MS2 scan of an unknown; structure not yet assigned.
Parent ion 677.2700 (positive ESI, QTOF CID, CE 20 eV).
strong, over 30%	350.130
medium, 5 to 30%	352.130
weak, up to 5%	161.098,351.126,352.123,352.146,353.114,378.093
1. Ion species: [2M+Na]+
2. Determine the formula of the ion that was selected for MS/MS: C36H42N6NaO2S2+
3. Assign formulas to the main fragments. 350.130 C18H21N3NaOS+
4. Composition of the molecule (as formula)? C18H21N3OS
5. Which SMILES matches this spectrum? CC(NC(=O)c1cccc(CC#N)c1)c1nc(C(C)(C)C)cs1
